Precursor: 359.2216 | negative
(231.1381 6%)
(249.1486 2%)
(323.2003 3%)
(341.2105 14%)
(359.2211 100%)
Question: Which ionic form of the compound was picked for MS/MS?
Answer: [M-H]-
Question: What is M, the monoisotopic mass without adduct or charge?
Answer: 360.2301
Question: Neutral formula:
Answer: C22H32O4
Question: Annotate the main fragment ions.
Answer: 341.2105 C22H29O3-, 231.1381 C15H19O2-
Question: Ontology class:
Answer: Lipids and lipid-like molecules > Fatty Acyls > Eicosanoids
Question: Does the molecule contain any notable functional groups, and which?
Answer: carboxylic acid, alcohol, alkyne
Question: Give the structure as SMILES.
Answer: C(=CC1C(O)CC2CC(=CCCCC(=O)O)CC21)C(O)C(C)CC#CC
Question: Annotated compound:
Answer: Iloprost
Question: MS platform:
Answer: Orbitrap ID-X
Question: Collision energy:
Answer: 20% (normalized)
